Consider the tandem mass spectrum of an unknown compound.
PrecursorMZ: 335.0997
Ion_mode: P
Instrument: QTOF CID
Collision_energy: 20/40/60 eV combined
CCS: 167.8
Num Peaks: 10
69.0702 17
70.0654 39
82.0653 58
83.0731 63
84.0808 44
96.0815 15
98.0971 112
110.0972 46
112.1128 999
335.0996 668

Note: [M+H]+ assumed; M = 335.0997 - 1.0073 = 334.0924 Da.
Taking C14H20ClFN2O2S from the 90 candidates at 10 ppm (+1.9 ppm error, RDBE 5).
Which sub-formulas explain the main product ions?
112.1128 C7H14N+, loss of C7H7ClFNO2S
110.0972 C7H12N+, loss of C7H9ClFNO2S
98.0971 C6H12N+, loss of C8H9ClFNO2S
84.0808 C5H10N+, loss of C9H11ClFNO2S; tetrahydropyridinium (piperidine type)
83.0731 C5H9N+, loss of C9H12ClFNO2S
82.0653 C5H8N+, loss of C9H13ClFNO2S
70.0654 C4H8N+, loss of C10H13ClFNO2S
Substructure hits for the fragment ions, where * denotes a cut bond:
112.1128 *CC1CCN(C)CC1
110.0972 *CC1CCN(C)CC1
98.0971 *C1CCN(C)CC1
83.0731 *C1CCN(*)CC1
Top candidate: 2-chloro-4-fluoro-N-methyl-N-[(1-methylpiperidin-4-yl)methyl]benzene-1-sulfonamide, C14H20ClFN2O2S, SMILES CN1CCC(CN(C)S(=O)(=O)c2ccc(F)cc2Cl)CC1
